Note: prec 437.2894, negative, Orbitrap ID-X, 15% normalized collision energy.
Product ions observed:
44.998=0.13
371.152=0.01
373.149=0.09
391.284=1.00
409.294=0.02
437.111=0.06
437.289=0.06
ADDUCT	[M+HCOO]-
FORMULA	C24H40O4
GROUPS	carboxylic acid, alcohol, steroid-type tetracycle
SMILES	CC(CCC(=O)O)C1CCC2C3C(O)CC4CC(O)CCC4(C)C3CCC12C
